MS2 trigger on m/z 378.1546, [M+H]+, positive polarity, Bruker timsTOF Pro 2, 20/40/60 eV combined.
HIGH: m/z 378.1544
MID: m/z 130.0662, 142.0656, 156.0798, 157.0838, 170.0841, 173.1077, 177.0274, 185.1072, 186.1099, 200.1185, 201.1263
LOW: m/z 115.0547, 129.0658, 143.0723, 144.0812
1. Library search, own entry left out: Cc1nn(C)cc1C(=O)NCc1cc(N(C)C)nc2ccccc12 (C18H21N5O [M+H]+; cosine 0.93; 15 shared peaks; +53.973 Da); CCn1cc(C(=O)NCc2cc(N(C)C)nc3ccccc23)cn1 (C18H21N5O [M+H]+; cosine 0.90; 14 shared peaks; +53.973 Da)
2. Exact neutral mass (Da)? 377.1463
3. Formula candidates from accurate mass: C17H25F2NO4S (+0.2 ppm), C18H18F3N5O (+2.6 ppm), C14H25FN5O2PS (+6.0 ppm); 91 CHNOPSFCl formulas within 10 ppm
4. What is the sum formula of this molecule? C18H18F3N5O
5. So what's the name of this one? N-{[2-(dimethylamino)quinolin-4-yl]methyl}-1-(2,2,2-trifluoroethyl)-1H-pyrazole-4-carboxamide
6. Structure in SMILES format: CN(C)c1cc(CNC(=O)c2cnn(CC(F)(F)F)c2)c2ccccc2n1
